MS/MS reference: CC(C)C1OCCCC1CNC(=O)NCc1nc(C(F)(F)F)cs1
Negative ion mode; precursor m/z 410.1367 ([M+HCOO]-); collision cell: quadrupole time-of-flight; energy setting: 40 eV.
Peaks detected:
```text
81.9747 <0.17>
131.9723 <0.22>
133.9880 <0.03>
151.9787 <1.00>
211.1452 <0.03>
223.1464 <0.02>
281.1130 <0.04>
321.1253 <0.24>
324.1181 <0.04>
364.1287 <0.03>
```
